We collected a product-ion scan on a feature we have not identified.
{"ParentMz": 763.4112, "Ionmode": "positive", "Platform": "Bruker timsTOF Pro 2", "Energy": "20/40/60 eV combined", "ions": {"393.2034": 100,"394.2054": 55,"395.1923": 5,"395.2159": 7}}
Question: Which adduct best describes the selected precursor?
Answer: [2M+Na]+
Question: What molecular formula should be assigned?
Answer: C19H26N6O2
Question: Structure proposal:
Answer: Cc1cnc(C(=O)NCC2CC(=O)N(C(C)(C)C)C2c2cnn(C)c2)cn1
